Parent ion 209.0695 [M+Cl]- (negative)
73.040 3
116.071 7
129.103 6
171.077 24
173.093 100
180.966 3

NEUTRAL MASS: 174.1004
CANDIDATE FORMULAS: C7H14N2O3 (-2.0 ppm)
FORMULA: C7H14N2O3
FRAGMENTS: 173.093 C7H13N2O3-, 129.103 C6H13N2O-, 116.071 C5H10NO2-
GROUPS: carboxylic acid; amide; primary amine
NAME: Glycyl-L-valine
SMILES: CC(C)C(NC(=O)CN)C(=O)O
INSTRUMENT: Orbitrap ID-X
COLLISION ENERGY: NCE 15/20/60 merged
